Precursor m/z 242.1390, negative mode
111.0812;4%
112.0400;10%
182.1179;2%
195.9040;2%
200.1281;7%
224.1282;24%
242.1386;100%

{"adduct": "[M-H]-", "neutral_mass": "243.1471", "candidate_formulas": "C13H22FNS (+2.4 ppm), C12H21NO4 (-3.2 ppm)", "formula": "C12H21NO4", "precursor_ion": "C12H20NO4-", "groups": "carboxylic acid, amide, ketone", "smiles": "CC(=O)NC(C)C(=O)CCCCC(C)C(=O)O", "instrument": "Orbitrap ID-X", "collision_energy": "NCE 20"}
